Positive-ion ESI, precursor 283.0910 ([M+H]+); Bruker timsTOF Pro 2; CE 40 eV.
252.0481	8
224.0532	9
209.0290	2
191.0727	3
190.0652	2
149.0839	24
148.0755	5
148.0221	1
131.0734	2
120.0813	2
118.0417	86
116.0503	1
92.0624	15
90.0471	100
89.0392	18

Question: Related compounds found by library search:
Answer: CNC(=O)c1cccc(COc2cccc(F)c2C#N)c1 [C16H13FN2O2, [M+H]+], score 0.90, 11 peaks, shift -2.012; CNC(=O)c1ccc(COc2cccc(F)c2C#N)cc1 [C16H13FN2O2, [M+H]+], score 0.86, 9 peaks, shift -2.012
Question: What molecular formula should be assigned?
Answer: C16H14N2OS
Question: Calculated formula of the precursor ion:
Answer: C16H15N2OS+
Question: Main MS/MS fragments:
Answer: 149.0839 C9H11NO+, 118.0417 C8H6O+, 90.0471 C7H6+
Question: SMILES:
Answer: CNC(=O)c1cccc(CSc2cccc(C#N)c2)c1
